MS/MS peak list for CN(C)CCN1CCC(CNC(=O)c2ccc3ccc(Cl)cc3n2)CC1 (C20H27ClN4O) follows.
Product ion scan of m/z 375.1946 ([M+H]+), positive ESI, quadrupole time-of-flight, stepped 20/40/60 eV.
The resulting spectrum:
tall, above 30% of base peak at m/z 162.011 [C9H5ClN+]; 330.138 [C18H21ClN3O+]; 375.196 [C20H28ClN4O+].
medium, 5-30% at m/z 72.082 [C4H10N+]; 124.113 [C8H14N+]; 167.119 [C9H15N2O+]; 287.096 [C16H16ClN2O+].
short, below 5% at m/z 164.027 [C9H7ClN+]; 189.022 [C10H6ClN2+]; 190.006 [C10H5ClNO+]; 219.033 [C11H8ClN2O+]; 312.126 [C18H19ClN3+].
